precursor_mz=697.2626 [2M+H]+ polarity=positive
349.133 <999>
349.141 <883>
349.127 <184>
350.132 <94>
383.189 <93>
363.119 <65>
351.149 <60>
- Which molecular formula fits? C18H18F2N2O3
- Instrument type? Bruker timsTOF Pro 2
- Collision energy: 20 eV
- CCS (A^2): 253.1
